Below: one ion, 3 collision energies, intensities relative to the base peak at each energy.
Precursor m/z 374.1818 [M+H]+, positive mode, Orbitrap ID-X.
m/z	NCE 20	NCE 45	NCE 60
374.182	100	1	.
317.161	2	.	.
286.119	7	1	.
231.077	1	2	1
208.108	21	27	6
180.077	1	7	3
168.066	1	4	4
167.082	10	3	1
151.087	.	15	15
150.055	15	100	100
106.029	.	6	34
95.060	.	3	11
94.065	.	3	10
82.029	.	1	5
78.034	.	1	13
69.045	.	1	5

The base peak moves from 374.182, C18H24N5O4+, at the lowest energy to 150.055, C8H8NO2+, at the highest.
Q: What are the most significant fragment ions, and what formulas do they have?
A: 208.108 C10H14N3O2+; 151.087 C8H11N2O+; 150.055 C8H8NO2+; 106.029 C6H4NO+; 95.060 C5H7N2+; 78.034 C5H4N+
Q: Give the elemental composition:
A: C18H23N5O4
Q: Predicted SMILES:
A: Cn1c(N2CCC(NCc3cc4c(cn3)OCCO4)C2)cc(=O)n(C)c1=O
